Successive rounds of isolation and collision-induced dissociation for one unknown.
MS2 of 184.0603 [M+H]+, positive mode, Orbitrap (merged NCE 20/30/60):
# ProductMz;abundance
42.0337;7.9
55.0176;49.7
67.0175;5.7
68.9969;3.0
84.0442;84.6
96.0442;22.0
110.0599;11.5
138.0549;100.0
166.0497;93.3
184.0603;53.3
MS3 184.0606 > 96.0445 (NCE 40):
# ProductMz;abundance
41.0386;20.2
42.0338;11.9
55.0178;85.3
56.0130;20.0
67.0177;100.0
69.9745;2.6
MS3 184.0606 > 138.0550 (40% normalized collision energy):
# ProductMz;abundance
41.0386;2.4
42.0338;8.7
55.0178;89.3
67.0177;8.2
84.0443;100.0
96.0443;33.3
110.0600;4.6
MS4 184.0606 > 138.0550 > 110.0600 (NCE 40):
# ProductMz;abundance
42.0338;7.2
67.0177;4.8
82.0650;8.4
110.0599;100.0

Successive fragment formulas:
C8H10NO4+ -(C3H4O3)-> C5H6NO+
C8H10NO4+ -(CH2O2)-> C7H8NO2+ -(CO)-> C6H8NO+
{"formula": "C8H9NO4", "smiles": "Cc1cc(O)cc(=O)n1CC(=O)O"}
